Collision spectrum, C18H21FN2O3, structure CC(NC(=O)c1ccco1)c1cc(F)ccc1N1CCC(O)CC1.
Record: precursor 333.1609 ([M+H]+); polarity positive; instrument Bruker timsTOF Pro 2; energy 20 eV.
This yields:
333.1615	882
222.1295	999
204.1195	87
196.1141	140
178.1035	31
138.0559	148
95.0139	34
